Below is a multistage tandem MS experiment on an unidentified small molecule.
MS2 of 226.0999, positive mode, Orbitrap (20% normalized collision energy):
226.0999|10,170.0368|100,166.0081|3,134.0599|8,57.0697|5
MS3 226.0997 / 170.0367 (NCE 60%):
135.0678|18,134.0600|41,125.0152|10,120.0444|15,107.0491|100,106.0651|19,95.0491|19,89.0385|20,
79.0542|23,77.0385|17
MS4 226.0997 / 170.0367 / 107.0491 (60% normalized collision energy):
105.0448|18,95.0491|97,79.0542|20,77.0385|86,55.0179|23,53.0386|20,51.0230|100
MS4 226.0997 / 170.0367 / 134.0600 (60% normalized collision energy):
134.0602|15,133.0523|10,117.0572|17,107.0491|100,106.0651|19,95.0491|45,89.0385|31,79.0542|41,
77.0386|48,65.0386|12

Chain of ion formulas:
C12H17ClNO+, minus C4H8 gives C8H9ClNO+, minus CH2ClN gives C7H7O+
C12H17ClNO+, minus C4H8 gives C8H9ClNO+, minus ClH gives C8H8NO+
{"adduct": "[M+H-H2O]+", "formula": "C12H18ClNO2", "class": "Halophenols", "smiles": "CC(C)(C)NCC(O)c1ccc(O)cc1Cl", "name": "Hoku-81"}
